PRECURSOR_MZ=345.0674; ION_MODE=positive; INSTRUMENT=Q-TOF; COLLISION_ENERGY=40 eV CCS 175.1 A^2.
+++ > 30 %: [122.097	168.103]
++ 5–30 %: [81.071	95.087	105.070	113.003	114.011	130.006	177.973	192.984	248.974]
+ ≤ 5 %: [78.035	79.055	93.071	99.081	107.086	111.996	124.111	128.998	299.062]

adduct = [M+H]+
formula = C14H17ClN2O4S
rdbe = 7
groups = carboxylic acid; sulfonamide; pyridine; pyrrolidine; aryl chloride
smiles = O=C(O)C1CC2CCCCC2N1S(=O)(=O)c1cncc(Cl)c1
